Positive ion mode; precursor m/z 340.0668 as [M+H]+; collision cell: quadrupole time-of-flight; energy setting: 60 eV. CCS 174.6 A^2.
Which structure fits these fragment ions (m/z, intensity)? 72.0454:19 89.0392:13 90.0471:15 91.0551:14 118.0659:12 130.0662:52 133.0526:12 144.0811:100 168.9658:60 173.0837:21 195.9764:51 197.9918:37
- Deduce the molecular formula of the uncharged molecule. C14H18BrN3O2
- What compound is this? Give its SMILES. Cc1cc(N2CCC(NC(=O)N(C)C)C2=O)ccc1Br
